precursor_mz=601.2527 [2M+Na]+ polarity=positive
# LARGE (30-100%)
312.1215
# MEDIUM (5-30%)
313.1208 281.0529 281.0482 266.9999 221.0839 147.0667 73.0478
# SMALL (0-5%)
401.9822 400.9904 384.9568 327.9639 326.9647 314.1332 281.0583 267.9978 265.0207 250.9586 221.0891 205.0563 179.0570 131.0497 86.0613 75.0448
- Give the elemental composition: C16H19NO4
- Formula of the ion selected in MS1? C32H38N2NaO8+
- Product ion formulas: 312.1215 C16H19NNaO4+, 221.0839 C15H11NO+, 131.0497 C9H7O+
- Proposed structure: O=C(Cc1coc2ccccc12)N1CCOCC1CCO
- Instrument: Bruker timsTOF Pro 2
- CE: 60 eV
- Collision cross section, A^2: 231.3
